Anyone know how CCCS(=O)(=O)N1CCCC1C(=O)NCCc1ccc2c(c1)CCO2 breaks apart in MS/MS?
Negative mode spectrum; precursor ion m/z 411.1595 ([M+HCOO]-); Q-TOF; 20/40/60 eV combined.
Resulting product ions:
mz,intensity,formula
365.154,100,C18H25N2O4S-
259.146,53,C15H19N2O2-
259.151,25,
259.141,25,
107.017,22,C3H7O2S-
CCS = 192.9
